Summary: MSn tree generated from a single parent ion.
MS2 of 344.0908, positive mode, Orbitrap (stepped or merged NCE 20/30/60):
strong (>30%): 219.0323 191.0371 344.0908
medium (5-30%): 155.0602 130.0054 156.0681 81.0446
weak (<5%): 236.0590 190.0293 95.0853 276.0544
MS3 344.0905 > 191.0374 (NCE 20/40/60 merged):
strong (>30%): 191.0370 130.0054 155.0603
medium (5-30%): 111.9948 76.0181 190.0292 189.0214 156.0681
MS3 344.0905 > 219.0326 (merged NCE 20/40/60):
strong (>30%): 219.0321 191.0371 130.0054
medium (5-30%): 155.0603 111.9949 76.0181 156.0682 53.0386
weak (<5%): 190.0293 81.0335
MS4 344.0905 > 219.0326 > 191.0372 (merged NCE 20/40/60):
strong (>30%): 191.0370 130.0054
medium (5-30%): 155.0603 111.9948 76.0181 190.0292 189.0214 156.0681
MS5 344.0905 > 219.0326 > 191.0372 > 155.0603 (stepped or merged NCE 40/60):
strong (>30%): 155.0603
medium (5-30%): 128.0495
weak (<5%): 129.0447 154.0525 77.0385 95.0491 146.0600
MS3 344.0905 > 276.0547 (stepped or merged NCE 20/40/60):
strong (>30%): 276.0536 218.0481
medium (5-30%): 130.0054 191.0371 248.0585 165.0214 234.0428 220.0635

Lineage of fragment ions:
C16H15ClN5O2+ -(C6H7N3O2)-> C10H8ClN2+
C16H15ClN5O2+ -(C5H7N3O)-> C11H8ClN2O+ -(CO)-> C10H8ClN2+ -(ClH)-> C10H7N2+
C16H15ClN5O2+ -(C3H4N2)-> C13H11ClN3O2+
- which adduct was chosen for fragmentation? [M+H]+
- Formula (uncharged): C16H14ClN5O2
- Elucidated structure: C1CN(C(=O)Cn2cccn2)Cc2c1nc1ccc(Cl)cn1c2=O
